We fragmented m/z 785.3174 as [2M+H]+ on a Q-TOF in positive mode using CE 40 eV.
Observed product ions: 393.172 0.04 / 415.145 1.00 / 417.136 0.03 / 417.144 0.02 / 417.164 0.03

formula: C23H24N2O2S
